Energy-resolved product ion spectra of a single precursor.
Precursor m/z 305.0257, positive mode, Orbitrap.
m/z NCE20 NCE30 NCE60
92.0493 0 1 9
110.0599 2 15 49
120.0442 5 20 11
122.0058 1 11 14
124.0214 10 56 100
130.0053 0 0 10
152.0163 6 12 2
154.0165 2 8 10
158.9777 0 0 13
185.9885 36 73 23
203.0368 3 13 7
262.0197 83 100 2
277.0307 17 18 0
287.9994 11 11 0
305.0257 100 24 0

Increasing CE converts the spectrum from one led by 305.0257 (C13H10ClN4OS+) to one led by 124.0214 (C6H6NS+).
Which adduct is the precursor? [M+H]+. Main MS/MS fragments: 287.9994 C13H7ClN3OS+, 277.0307 C12H10ClN4S+, 185.9885 C6H5ClN3S+, 124.0214 C6H6NS+, 122.0058 C6H4NS+. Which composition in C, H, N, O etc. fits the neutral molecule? C13H9ClN4OS. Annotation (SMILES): C(Sc1nc(=O)n2cc(Cl)ccc2n1)c1ccccn1.
